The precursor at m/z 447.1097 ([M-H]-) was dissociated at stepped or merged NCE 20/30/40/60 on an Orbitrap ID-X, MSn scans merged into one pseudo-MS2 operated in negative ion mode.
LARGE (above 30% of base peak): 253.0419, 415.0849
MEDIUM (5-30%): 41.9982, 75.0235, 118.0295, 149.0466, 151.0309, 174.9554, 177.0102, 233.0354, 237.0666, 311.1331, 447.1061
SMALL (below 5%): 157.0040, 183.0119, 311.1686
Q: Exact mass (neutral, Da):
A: 448.1183
Q: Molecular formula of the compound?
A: C23H17FN4O5
Q: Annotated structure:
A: COC(=O)Nc1cc(NC(=O)c2ccc3c(=O)n(-c4ccccc4)c(=O)[nH]c3c2)ccc1F
